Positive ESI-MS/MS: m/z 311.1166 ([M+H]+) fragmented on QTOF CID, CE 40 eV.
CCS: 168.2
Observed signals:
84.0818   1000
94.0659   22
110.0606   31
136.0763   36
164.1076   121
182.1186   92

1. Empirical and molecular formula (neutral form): C15H19ClN2O3
2. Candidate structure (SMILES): C1(Oc2ccc(Cl)cn2)CCCN(C(=O)C2(O)CCC2)C1
